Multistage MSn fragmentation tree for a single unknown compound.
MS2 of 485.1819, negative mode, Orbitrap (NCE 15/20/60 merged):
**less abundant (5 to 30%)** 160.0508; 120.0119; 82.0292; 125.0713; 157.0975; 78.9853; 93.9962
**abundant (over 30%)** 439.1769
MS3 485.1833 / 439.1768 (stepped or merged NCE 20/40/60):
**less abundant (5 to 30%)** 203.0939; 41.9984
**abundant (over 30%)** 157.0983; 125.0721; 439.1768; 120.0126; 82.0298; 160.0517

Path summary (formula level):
C19H29N6O7S-, minus CH2O2 gives C18H27N6O5S-
{"adduct": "[M+HCOO]-", "formula": "C18H28N6O5S", "smiles": "COCCN1CCN(C(=O)Nc2ccc(N3CCN(S(C)(=O)=O)CC3)nc2)CC1=O"}
